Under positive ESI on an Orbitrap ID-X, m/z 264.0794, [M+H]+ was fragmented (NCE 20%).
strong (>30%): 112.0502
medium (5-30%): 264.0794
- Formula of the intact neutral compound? C9H11F2N3O4
- Output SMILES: Nc1ccn(C2OC(CO)C(O)C2(F)F)c(=O)n1
- Which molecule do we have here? gemcitabine
- Source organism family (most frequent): Trichocomaceae
